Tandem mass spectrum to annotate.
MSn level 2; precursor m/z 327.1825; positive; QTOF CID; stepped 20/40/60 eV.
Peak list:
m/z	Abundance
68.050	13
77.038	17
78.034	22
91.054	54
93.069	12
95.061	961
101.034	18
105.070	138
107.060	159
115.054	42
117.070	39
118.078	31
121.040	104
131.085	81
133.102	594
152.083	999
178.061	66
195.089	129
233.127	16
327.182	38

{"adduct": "[M+H]+", "formula": "C18H22N4O2", "groups": "amide, urea, benzene ring, pyridine", "name": "2-({[1-(3,5-dimethylphenyl)ethyl]carbamoyl}amino)-N-(pyridin-3-yl)acetamide", "smiles": "Cc1cc(C)cc(C(C)NC(=O)NCC(=O)Nc2cccnc2)c1"}
